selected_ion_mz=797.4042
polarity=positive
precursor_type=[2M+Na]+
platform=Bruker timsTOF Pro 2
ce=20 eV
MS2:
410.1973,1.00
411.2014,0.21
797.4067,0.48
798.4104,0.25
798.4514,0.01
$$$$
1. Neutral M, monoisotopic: 387.2071
2. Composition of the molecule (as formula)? C20H26FN5O2
